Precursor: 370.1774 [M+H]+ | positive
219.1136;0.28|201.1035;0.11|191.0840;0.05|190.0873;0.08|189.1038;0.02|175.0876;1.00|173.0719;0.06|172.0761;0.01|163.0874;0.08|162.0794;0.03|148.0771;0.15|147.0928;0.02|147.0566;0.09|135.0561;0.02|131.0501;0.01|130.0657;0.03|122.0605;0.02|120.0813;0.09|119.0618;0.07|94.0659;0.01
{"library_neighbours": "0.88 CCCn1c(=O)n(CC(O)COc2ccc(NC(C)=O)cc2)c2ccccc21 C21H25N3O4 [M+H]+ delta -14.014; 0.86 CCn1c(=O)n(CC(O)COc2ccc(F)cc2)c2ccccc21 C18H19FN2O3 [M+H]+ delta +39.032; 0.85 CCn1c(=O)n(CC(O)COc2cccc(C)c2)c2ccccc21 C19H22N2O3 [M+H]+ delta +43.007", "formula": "C20H23N3O4", "fragments": "219.1136 C12H15N2O2+, 201.1035 C12H13N2O+, 175.0876 C10H11N2O+, 148.0771 C9H10NO+, 147.0566 C8H7N2O+", "smiles": "CCn1c(=O)n(CC(O)COc2ccc(NC(C)=O)cc2)c2ccccc21", "instrument": "Bruker timsTOF Pro 2", "collision_energy": "40 eV", "ccs": "181.5"}
